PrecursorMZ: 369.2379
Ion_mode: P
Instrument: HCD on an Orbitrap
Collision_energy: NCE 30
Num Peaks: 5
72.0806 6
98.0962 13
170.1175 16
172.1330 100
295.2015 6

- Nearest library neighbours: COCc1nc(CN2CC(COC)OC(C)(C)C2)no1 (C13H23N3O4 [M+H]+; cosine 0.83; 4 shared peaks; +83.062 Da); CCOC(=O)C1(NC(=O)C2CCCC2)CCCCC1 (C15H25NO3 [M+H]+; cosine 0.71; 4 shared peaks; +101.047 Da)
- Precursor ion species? [M+H]+
- Which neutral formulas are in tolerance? C22H37ClS (+0.5 ppm), C19H32N2O5 (-1.4 ppm), C25H30F2 (-2.5 ppm), C12H29FN8O4 (+2.8 ppm), C20H36N2S2 (-3.7 ppm); 17 CHNOPSFCl formulas within 5 ppm
- Formula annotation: C19H32N2O5
- Peak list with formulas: 295.2015 C16H27N2O3+, 172.1330 C9H18NO2+, 170.1175 C9H16NO2+, 98.0962 C6H12N+, 72.0806 C4H10N+
- Any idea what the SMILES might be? CCCC(NC(C)C(=O)N1C(C(=O)O)CC2CCCCC21)C(=O)OCC
- Compound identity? Perindopril
